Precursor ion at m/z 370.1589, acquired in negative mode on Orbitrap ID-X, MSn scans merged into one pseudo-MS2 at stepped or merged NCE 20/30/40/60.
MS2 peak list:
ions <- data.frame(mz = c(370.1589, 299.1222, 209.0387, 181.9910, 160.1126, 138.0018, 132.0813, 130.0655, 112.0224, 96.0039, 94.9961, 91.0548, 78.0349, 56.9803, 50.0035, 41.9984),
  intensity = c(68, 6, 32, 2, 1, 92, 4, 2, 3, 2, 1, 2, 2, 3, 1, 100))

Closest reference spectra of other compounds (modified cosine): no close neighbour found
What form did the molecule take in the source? [M-H]-
Give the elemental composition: C20H25N3O2S
MS2 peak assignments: 209.0387 C9H9N2O2S-, 138.0018 C6H4NOS-, 41.9984 CNO-
Characteristic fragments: 41.9984 = cyanate
What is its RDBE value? 10
SMILES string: CCNC(=O)c1cc(NC(=O)N2CCCC2c2cccc(C)c2)c(C)s1
